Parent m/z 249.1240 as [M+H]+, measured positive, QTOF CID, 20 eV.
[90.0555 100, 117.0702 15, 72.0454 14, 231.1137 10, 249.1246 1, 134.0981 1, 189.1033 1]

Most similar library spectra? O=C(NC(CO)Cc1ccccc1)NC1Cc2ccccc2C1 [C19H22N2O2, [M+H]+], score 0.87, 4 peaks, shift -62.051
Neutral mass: 248.1161
Possible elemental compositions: C13H16N2O3 (+2.5 ppm), C11H13FN6 (-7.5 ppm), C13H16F4 (-8.4 ppm), C13H19ClF2 (+9.6 ppm); 11 CHNOPSFCl formulas within 10 ppm
What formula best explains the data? C13H16N2O3
Determine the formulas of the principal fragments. 231.1137 C13H15N2O2+, 117.0702 C9H9+, 90.0555 C3H8NO2+, 72.0454 C3H6NO+
RDB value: 7
Functional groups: carboxylic acid; urea; benzene ring
Any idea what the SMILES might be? O=C(O)CCNC(=O)NC1Cc2ccccc2C1
